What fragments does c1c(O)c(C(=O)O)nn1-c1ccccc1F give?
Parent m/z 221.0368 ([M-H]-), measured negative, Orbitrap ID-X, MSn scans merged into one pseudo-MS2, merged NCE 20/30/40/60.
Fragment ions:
> 30 % at m/z 150.036 221.036 [C10H6FN2O3-] 95.030 [C6H4F-] 75.024 [C6H3-].
5–30 % at m/z 177.046 [C9H6FN2O-] 93.034 110.041.
≤ 5 % at m/z 90.035 157.040 [C9H5N2O-] 149.028 50.003.
